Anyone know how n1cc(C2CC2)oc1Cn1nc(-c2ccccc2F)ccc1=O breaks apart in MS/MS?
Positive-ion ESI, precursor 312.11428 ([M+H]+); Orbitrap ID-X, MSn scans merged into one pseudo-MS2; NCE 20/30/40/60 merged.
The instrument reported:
41.03859|110 65.03846|143 67.05406|951 69.03341|258 82.04120|27 94.06505|31 122.05972|999 312.11455|199
